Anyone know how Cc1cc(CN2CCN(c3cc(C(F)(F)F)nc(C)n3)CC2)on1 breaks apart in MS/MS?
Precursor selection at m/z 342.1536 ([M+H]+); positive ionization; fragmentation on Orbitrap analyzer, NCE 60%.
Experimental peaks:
(42.0337,5) C2H4N+
(56.0493,9) C3H6N+
(68.0492,20) C4H6N+
(82.0648,13) C5H8N+
(96.0441,53) C5H6NO+
(161.0320,15) C6H4F3N2+
(162.0398,6) C6H5F3N2+
(163.0475,6) C6H6F3N2+
(177.0636,6)
(190.0584,11) C7H7F3N3+
(191.0662,17)
(192.0741,13) C7H9F3N3+
(204.0742,100) C8H9F3N3+
(214.0646,8)
(218.0896,7) C9H11F3N3+
(230.0899,88) C10H11F3N3+
